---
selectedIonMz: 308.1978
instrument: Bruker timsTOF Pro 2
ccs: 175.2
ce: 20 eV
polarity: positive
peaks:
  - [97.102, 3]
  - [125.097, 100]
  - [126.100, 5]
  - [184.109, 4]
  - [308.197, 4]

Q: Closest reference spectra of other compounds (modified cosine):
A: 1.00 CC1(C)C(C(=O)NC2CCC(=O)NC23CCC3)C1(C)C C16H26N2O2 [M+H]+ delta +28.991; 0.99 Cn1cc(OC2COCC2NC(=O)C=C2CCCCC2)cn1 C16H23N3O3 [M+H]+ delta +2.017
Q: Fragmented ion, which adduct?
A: [M+H]+
Q: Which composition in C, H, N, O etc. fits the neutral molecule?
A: C16H25N3O3
Q: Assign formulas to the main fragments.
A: 184.109 C8H14N3O2+, 125.097 C8H13O+
Q: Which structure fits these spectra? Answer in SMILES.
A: N(CC1CCOC1c1nc(C)no1)C(=O)C1C(C)(C)C1(C)C
